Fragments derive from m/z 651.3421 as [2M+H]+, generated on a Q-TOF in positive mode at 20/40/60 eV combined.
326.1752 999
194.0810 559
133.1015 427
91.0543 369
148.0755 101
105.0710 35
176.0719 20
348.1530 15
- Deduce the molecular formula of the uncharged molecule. C20H23NO3
- Major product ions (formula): 326.1752 C20H24NO3+, 194.0810 C10H12NO3+, 148.0755 C9H10NO+, 133.1015 C10H13+, 91.0543 C7H7+
- Predicted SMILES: CC(C)C(c1ccccc1)N(C)C(=O)c1cccc(CC(=O)O)c1
